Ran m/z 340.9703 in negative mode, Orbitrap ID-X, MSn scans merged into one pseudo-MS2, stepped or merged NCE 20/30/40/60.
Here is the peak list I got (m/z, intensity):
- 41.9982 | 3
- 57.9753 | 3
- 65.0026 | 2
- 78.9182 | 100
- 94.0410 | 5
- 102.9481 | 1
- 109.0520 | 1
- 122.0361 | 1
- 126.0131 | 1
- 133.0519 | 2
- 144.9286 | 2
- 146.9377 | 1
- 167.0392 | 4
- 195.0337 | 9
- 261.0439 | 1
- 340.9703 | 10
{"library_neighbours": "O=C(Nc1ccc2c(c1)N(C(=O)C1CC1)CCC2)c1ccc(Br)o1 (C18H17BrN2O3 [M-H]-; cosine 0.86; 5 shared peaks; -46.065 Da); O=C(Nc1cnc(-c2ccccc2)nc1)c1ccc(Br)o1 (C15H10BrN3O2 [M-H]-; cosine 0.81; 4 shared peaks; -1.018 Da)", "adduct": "[M-H]-", "neutral_mass": "341.9786", "formula": "C11H11BrN4O2S", "groups": "amide, furan, aryl bromide", "smiles": "Cc1nnc(N2CC(NC(=O)c3ccc(Br)o3)C2)s1", "name": "5-Bromo-N-[1-(5-methyl-1,3,4-thiadiazol-2-yl)azetidin-3-yl]furan-2-carboxamide"}
